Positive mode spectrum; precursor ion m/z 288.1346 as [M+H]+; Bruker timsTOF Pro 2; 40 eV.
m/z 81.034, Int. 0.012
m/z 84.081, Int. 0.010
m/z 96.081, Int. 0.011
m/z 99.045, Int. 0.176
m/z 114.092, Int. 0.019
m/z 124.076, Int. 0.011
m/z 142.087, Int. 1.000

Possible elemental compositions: C15H17N3O3 (+1.2 ppm), C12H18FN3O4 (-2.8 ppm), C12H21ClF3NO (+3.3 ppm); 29 CHNOPSFCl formulas within 10 ppm
Composition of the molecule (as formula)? C15H17N3O3
The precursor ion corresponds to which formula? C15H18N3O3+
Top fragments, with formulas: 142.087 C7H12NO2+; 99.045 C5H7O2+
SMILES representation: O=C(O)C1CCCN(Cc2nc(-c3ccccc3)no2)C1
